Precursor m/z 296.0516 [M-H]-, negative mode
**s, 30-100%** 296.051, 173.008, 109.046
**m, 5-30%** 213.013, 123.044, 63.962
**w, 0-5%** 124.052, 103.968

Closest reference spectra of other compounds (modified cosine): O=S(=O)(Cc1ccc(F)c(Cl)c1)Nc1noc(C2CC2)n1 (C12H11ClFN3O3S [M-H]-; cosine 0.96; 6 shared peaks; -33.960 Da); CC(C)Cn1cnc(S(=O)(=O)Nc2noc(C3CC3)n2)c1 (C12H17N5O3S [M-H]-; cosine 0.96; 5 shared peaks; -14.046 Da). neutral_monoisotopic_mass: 297.0583. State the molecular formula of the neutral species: C12H12FN3O3S. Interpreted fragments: 173.008 C7H6FO2S-; 109.046 C7H6F-; 63.962 O2S-. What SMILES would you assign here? O=S(=O)(Cc1ccccc1F)Nc1noc(C2CC2)n1. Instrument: Bruker timsTOF Pro 2. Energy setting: 20/40/60 eV combined. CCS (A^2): 166.2.
